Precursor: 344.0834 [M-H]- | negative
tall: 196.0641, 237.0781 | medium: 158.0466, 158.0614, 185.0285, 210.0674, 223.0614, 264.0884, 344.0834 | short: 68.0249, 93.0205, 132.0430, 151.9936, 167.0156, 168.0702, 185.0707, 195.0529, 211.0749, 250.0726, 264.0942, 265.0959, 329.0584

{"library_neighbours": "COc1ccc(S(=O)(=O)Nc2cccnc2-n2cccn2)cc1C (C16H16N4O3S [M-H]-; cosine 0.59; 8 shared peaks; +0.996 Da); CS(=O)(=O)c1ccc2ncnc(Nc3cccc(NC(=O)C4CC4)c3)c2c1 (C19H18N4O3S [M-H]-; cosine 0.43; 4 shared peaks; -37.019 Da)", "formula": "C15H15N5O3S", "rdbe": "11", "smiles": "COc1ccc(S(=O)(=O)Nc2cccnc2-n2cncn2)c(C)c1", "instrument": "Bruker timsTOF Pro 2", "collision_energy": "40 eV", "ccs": "176.2"}
